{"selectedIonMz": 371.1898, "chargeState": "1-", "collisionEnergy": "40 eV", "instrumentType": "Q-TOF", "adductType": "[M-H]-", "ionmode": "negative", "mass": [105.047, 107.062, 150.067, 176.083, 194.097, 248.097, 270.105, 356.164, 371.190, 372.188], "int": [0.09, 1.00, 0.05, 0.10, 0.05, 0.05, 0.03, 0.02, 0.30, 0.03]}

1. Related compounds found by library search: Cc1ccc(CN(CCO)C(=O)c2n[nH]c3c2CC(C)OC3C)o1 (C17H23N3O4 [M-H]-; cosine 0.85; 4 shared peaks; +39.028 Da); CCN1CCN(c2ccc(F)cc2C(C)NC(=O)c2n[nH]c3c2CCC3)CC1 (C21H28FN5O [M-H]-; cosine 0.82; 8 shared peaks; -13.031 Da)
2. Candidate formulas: C12H27ClF2N8O (+1.7 ppm), C12H32N6O3S2 (-1.8 ppm), C20H25FN4O2 (+2.5 ppm), C15H31F2N2O4P (-5.0 ppm), C10H29N8O5P (-7.5 ppm); 63 CHNOPSFCl formulas within 10 ppm
3. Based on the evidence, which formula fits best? C20H25FN4O2
4. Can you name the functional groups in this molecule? amide, alcohol, aniline nitrogen, benzene ring, piperidine, pyrazole, aryl fluoride
5. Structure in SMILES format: c12[nH]nc(C(=O)NC(C)c3cc(F)ccc3N3CCC(O)CC3)c1CCC2
